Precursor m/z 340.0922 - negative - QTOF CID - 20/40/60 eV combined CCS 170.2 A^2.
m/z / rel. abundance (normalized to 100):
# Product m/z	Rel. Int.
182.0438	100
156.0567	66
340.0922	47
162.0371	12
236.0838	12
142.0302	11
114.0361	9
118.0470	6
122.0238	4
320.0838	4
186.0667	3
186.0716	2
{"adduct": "[M-H]-", "neutral_mass": "341.0987", "precursor_ion": "C15H13F3N3O3-", "fragments": "182.0438 C6H7F3NO2-, 162.0371 C6H6F2NO2-, 156.0567 C9H6N3-", "formula": "C15H14F3N3O3", "rdbe": "9", "groups": "carboxylic acid; amide; pyridine; pyrrolidine; imidazole; trifluoromethyl", "smiles": "O=C(O)C1CN(C(=O)Cc2cn3ccccc3n2)CC1C(F)(F)F"}
